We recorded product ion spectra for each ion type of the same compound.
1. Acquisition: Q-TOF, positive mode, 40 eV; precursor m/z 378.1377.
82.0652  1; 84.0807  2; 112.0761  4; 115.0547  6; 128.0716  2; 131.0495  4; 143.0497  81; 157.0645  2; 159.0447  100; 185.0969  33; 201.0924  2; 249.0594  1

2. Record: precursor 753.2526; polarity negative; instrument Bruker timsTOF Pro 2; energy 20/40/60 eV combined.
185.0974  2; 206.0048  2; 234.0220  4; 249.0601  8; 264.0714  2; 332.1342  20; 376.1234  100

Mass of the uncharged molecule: 377.1304 from 378.1377 as [M+H]+, 377.1299 from 753.2526 as [2M-H]-.
1. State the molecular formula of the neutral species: C19H23NO5S
2. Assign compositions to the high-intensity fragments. from the [M+H]+ precursor, 185.0969 C13H13O+, 143.0497 C10H7O+, 115.0547 C9H7+, 112.0761 C6H10NO+
3. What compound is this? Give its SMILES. CCCOc1ccc(S(=O)(=O)N2CCC(C(=O)O)CC2)c2ccccc12
